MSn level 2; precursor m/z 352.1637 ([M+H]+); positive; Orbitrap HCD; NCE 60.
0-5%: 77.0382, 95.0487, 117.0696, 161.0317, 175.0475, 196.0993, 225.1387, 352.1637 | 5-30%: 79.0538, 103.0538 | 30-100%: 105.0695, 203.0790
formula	C18H20F3N3O
smiles	O=C(Cn1nc(C(F)(F)F)c2c1CCCC2)NCCc1ccccc1
